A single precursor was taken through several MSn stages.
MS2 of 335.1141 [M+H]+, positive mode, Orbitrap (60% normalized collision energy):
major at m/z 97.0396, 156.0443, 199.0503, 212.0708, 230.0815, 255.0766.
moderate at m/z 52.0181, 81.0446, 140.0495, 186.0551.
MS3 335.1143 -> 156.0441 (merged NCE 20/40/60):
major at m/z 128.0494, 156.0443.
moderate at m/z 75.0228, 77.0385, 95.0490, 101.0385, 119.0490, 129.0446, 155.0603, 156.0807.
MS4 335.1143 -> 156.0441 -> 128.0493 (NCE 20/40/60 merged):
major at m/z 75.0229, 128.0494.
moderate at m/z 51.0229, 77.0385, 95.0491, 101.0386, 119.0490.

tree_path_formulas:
C18H15N4O3+ -(C8H9N3O2)-> C10H6NO+ -(CO)-> C9H6N+
Question: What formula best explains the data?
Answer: C18H14N4O3
Question: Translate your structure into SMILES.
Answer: c12cc(-c3cccc(NC(=O)c4cnccn4)n3)ccc1OCCO2
